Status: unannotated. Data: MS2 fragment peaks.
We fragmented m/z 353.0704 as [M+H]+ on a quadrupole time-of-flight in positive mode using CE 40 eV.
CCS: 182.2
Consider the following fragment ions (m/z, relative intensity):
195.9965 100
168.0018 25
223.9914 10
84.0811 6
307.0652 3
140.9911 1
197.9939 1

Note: [M+H]+ assumed; M = 353.0704 - 1.0073 = 352.0631 Da.
136 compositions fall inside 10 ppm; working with C16H14ClFN2O4 (+1.5 ppm; RDBE 10).
The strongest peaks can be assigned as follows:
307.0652 C15H13ClFN2O2+, loss of formic acid (or H2O + CO) (CH2O2)
223.9914 C10H4ClFNO2+, loss of C6H11NO2
195.9965 C9H4ClFNO+, loss of C7H11NO3
168.0018 C8H4ClFN+, loss of C8H11NO4
84.0811 C5H10N+, loss of C11H5ClFNO4
Substructure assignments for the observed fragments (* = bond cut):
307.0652 *C1(C)CCN(C(=O)c2cc(-c3cccc(Cl)c3F)no2)C1
223.9914 *C(=O)c1cc(-c2cccc(Cl)c2F)no1
195.9965 *c1cc(-c2cccc(Cl)c2F)no1
84.0811 *N1CCC(*)(C)C1
Output: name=1-[3-(3-chloro-2-fluorophenyl)-1,2-oxazole-5-carbonyl]-3-methylpyrrolidine-3-carboxylic acid; formula=C16H14ClFN2O4; smiles=CC1(C(=O)O)CCN(C(=O)c2cc(-c3cccc(Cl)c3F)no2)C1
